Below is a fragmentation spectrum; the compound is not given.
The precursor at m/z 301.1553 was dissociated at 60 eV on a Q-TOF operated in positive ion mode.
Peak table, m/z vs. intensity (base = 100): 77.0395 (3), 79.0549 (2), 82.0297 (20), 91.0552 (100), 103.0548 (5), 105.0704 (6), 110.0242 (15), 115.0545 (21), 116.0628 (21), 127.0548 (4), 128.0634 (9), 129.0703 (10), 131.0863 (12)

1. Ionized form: [M+H]+
2. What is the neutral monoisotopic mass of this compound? 300.1474
3. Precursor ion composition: C17H21N2O3+
4. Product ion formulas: 116.0628 C9H8+; 115.0545 C9H7+; 91.0552 C7H7+
5. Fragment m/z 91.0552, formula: C7H7+
6. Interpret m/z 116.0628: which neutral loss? C8H13N2O3
7. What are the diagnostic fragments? 91.0552 = benzyl/tropylium; 77.0395 = phenyl
8. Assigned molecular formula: C17H20N2O3
9. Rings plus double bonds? 9
10. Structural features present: amide; benzene ring; morpholine
11. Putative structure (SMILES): Cc1cc(C(=O)N2CCOC(CCc3ccccc3)C2)on1
